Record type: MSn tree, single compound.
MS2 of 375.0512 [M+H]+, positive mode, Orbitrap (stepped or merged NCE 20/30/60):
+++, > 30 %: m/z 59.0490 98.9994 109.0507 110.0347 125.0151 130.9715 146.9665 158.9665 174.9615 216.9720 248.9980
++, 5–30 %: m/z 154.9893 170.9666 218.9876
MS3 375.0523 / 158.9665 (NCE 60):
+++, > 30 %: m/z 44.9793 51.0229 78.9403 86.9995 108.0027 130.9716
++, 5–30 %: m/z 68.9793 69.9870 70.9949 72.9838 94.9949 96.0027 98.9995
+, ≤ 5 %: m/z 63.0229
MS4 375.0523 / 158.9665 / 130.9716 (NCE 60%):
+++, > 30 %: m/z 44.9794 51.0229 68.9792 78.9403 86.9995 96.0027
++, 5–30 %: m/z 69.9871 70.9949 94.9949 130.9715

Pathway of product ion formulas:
C13H16ClN4O5S+, minus C7H12N4O4 gives C6H4ClOS+, minus CO gives C5H4ClS+
{"formula": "C13H15ClN4O5S", "smiles": "COCCOc1ccc(Cl)cc1S(=O)(=O)NC(=O)c1cnnn1C"}
